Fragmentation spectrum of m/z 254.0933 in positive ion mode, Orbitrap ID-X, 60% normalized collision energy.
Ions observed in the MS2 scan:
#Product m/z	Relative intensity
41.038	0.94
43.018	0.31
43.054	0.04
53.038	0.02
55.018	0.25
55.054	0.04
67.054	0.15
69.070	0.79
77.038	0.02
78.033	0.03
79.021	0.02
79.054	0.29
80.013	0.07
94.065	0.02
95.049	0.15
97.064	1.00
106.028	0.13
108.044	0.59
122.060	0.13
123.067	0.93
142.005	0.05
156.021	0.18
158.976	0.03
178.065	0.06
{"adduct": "[M+H]+", "formula": "C13H16ClNO2", "smiles": "COc1ccc(NC(=O)C2CC2(C)C)cc1Cl"}
